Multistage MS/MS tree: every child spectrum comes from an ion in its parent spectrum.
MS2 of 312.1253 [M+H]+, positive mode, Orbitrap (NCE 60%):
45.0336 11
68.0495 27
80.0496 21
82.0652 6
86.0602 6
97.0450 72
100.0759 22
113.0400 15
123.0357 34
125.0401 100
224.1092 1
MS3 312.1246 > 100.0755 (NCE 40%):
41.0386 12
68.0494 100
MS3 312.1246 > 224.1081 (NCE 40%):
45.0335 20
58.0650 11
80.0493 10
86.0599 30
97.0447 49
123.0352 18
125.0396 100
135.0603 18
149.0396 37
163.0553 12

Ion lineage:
C15H19FNO5+ -(C10H9FO4)-> C5H10NO+
C15H19FNO5+ -(C3H4O3)-> C12H15FNO2+
Q: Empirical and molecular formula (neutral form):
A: C15H18FNO5
Q: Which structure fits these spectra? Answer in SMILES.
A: N1(C(=O)COc2ccc(F)cc2)CC(OC)CC1C(=O)OC
